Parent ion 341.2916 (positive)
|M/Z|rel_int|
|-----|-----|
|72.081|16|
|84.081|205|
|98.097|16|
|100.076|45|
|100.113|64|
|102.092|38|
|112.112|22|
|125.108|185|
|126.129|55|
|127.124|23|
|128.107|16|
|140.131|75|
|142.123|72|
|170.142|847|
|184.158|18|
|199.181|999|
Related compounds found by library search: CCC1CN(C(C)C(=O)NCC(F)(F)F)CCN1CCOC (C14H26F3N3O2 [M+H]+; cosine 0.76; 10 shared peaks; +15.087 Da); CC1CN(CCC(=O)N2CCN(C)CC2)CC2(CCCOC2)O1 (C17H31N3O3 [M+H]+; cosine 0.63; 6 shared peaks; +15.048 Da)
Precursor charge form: [M+H]+
Elemental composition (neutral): C18H36N4O2
Top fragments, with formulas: 199.181 C11H23N2O+, 170.142 C9H18N2O+, 84.081 C5H10N+
Write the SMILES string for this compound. CCC1CN(C(C)C(=O)N2CCN(CC)CC2)CCN1CC(C)O
Instrument: Bruker timsTOF Pro 2
Collision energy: 40 eV
Collision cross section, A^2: 186.8
